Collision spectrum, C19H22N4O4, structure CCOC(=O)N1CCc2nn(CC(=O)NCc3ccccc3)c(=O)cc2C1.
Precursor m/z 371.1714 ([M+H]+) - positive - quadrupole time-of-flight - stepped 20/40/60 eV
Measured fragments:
over 30%: 180.0774 [C8H10N3O2+] / 208.1086 [C10H14N3O2+] / 236.1033 [C11H14N3O3+] / 264.0985 [C12H14N3O4+]. 5 to 30%: 91.0548 [C7H7+] / 109.0769 [C6H9N2+] / 134.0718 [C7H8N3+] / 136.0875 [C7H10N3+].
CCS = 197.5
